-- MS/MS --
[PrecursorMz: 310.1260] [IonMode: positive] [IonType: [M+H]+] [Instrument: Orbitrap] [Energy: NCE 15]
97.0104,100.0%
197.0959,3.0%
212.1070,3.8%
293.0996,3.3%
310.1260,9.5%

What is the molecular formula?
C19H19NOS
Substructure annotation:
secondary amine; benzene ring; thiophene
Which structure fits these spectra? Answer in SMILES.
c1ccc(COc2cccc(CNCc3cccs3)c2)cc1
Which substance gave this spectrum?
N-[3-(benzyloxy)benzyl]-N-(2-thienylmethyl)amine
